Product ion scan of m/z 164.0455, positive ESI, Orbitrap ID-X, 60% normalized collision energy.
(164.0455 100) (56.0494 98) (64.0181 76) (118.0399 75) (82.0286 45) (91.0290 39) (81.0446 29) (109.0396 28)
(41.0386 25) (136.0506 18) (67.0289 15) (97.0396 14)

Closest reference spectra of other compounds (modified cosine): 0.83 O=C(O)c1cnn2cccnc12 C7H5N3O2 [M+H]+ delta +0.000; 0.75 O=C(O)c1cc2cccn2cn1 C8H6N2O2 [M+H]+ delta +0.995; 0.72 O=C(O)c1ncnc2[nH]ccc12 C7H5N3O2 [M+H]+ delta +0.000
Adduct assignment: [M+H]+
Top-ranked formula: C7H5N3O2
Putative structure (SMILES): O=C(O)c1cn2cccnc2n1
